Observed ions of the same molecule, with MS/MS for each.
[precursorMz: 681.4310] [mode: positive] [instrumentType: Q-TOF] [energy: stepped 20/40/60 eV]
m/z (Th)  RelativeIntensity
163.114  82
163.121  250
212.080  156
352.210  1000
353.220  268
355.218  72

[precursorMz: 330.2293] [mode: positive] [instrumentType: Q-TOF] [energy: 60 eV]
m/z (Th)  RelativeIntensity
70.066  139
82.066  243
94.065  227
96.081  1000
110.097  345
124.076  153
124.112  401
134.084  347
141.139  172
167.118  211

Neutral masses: 329.2209 from 681.4310 as [2M+Na]+, 329.2220 from 330.2293 as [M+H]+.
Empirical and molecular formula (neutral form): C18H27N5O
Q: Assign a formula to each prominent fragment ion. from the [2M+Na]+ precursor, 352.210 C18H27N5NaO+; 212.080 C10H11N3NaO+; 163.121 C8H16N2Na+
Any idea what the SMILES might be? CN1CCC2CCN(C(=O)NCCc3cnc(C4CC4)nc3)C2C1
